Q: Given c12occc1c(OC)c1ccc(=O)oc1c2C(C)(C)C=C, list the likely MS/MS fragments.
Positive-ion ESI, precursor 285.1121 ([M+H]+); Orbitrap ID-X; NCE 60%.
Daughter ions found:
- over 30%: 199.075 [C13H11O2+]; 212.047 [C13H8O3+]; 227.070 [C14H11O3+]; 240.042 [C14H8O4+]; 253.049; 255.065 [C15H11O4+]
- 5 to 30%: 171.044 [C11H7O2+]; 171.081; 184.052; 197.060 [C13H9O2+]; 227.034; 239.034
